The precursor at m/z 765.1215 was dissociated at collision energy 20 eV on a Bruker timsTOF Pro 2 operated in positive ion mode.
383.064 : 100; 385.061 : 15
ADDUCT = [2M+H]+
FORMULA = C14H17ClF2N2O4S
PRECURSOR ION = C28H35Cl2F4N4O8S2+
